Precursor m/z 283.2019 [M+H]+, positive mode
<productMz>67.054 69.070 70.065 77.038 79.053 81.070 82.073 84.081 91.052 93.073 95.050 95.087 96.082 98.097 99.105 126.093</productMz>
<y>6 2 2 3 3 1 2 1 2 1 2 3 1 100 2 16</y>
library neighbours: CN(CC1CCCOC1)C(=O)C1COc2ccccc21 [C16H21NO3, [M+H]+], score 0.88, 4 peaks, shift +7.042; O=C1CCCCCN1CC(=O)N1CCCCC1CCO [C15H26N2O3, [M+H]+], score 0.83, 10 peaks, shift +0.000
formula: C15H26N2O3
groups: amide, lactam, alcohol
smiles: O=C(CN1CCCCCC1=O)NCC1CCCCC1O
instrument: Bruker timsTOF Pro 2
collision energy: 60 eV
ccs: 169.6
